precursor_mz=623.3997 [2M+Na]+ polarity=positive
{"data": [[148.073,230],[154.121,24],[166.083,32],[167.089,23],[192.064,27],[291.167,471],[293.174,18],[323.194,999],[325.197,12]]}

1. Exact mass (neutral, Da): 300.2049
2. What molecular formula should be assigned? C15H28N2O4
3. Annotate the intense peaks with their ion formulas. 323.194 C15H28N2NaO4+; 148.073 C7H11NNaO+
4. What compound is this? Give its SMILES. CCC(CC)(CNC(=O)N1CCC(C)C(C(=O)O)C1)OC
5. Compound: 1-[(2-ethyl-2-methoxybutyl)carbamoyl]-4-methylpiperidine-3-carboxylic acid
6. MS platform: Bruker timsTOF Pro 2
7. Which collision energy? 60 eV
8. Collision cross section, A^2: 234.0
